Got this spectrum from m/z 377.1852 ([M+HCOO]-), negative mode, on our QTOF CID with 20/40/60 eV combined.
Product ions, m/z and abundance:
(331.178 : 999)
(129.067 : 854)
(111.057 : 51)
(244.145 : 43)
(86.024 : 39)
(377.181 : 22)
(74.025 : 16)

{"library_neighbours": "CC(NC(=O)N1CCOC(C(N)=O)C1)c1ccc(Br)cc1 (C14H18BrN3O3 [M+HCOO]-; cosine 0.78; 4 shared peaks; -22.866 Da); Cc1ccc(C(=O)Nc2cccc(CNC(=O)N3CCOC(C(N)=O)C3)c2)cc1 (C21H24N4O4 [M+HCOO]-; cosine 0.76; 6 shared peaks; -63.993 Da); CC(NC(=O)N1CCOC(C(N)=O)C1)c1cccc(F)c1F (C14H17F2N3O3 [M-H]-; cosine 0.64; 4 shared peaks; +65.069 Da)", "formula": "C17H24N4O3", "fragments": "331.178 C17H23N4O3-, 244.145 C14H18N3O-, 129.067 C5H9N2O2-, 111.057 C5H7N2O-, 86.024 C3H4NO2-", "smiles": "NC(=O)C1CN(C(=O)NC2CCCN(c3ccccc3)C2)CCO1", "name": "N4-(1-phenylpiperidin-3-yl)morpholine-2,4-dicarboxamide"}
